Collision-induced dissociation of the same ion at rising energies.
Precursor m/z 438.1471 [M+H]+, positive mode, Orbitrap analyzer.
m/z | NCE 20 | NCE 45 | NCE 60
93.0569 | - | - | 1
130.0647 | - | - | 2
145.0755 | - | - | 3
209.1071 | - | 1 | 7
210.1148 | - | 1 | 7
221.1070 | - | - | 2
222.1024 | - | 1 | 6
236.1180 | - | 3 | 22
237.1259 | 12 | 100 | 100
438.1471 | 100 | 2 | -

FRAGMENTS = 236.1180 C15H14N3+
FORMULA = C23H23N3O4S
SMILES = COc1ccc(S(=O)(=O)Nc2cc(-c3cn4ccc(C)cc4n3)ccc2C)cc1OC
NAME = 3,4-DIMETHOXY-N-(2-METHYL-5-{7-METHYLIMIDAZO[1,2-A]PYRIDIN-2-YL}PHENYL)BENZENE-1-SULFONAMIDE
